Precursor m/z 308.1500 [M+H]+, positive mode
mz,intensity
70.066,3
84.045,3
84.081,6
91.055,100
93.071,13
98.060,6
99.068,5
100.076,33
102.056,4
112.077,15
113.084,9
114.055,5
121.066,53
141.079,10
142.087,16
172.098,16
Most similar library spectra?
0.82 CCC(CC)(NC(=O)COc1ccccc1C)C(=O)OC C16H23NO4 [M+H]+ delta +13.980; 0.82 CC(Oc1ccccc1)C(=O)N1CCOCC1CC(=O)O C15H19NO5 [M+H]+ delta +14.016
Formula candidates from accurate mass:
C13H22FNO6 (-1.3 ppm), C16H21NO5 (+2.4 ppm), C15H22N3O2P (-7.3 ppm), C7H20F3N7OS (+8.2 ppm); 23 CHNOPSFCl formulas within 10 ppm
Suggest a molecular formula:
C16H21NO5
What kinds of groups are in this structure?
ester; amide; methoxy; benzene ring; morpholine
Deduced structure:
COC(=O)C1CN(C(=O)COc2ccccc2C)CC(C)O1
Instrument:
Bruker timsTOF Pro 2
Collision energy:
40 eV
